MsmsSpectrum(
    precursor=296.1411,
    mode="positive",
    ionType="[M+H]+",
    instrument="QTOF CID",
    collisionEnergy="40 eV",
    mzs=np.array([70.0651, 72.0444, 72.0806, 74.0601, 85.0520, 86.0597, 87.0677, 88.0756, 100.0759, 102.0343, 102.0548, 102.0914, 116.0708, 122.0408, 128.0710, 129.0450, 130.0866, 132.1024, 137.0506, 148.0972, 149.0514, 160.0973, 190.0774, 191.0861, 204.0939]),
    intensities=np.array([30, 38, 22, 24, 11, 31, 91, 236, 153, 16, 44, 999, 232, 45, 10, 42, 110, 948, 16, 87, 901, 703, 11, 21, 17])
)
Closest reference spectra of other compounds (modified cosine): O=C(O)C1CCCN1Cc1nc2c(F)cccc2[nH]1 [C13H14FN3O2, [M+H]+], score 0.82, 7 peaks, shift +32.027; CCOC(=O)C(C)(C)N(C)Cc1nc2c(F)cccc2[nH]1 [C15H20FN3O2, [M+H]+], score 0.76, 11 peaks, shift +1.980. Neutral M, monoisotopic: 295.1332. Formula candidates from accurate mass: C14H18FN3O3 (+2.0 ppm), C12H23FNO4P (-3.6 ppm), C17H17N3O2 (+5.9 ppm), C9H21N5O4S (+8.1 ppm); 22 CHNOPSFCl formulas within 10 ppm. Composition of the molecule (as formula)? C14H18FN3O3. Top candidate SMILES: COCCN(CC(=O)OC)Cc1nc2c(F)cccc2[nH]1.
